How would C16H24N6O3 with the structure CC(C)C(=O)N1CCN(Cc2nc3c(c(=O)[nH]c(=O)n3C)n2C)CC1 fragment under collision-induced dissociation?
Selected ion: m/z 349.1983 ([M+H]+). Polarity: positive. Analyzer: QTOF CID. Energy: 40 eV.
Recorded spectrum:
strong (>30%): 150.0669 193.0728
medium (5-30%): 122.0713 175.0625
weak (<5%): 94.0401 99.0921 109.0402 120.0553 149.0821 169.1337 176.0461
